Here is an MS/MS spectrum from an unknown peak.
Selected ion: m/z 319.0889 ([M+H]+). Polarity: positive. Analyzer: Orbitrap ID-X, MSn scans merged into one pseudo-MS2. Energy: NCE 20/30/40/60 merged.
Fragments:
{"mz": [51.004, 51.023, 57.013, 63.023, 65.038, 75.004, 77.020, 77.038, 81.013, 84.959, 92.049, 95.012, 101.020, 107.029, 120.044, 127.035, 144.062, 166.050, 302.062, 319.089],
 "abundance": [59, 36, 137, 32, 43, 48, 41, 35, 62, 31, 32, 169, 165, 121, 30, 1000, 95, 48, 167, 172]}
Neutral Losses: H3N (ammonia) to 302.062
Formula: C16H12F2N2O3
Smiles: O=C(Cc1cc(-c2ccco2)on1)NCc1c(F)cccc1F
